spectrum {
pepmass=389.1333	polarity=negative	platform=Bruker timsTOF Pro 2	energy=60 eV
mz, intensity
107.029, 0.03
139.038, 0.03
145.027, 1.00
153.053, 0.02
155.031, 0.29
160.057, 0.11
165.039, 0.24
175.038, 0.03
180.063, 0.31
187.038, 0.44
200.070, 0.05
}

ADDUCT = [M+HCOO]-
FORMULA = C16H19F3N2O3
SMILES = O=C(NC1CCOC1)N1CCOC(c2ccc(C(F)(F)F)cc2)C1
